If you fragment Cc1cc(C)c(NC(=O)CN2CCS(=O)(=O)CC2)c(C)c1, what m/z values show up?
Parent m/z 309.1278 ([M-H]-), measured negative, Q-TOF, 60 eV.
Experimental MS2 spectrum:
#M/Z	Relative intensity	label
63.9628	15	O2S-
78.9869	71	CH3O2S-
134.0985	100	C9H12N-
144.0814	33	C10H10N-
145.0536	2	C9H7NO-
173.1098	13	C11H13N2-
Collision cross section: 175.2
